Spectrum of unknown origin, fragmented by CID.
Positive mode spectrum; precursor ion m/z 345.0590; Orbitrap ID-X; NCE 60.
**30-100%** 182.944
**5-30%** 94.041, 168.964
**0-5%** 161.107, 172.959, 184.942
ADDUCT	[M+H]+
FORMULA	C17H17BrN2O
SMILES	O=C(Nc1ccccc1N1CCCC1)c1ccccc1Br
NAME	2-bromo-N-(2-pyrrolidin-1-ylphenyl)benzamide
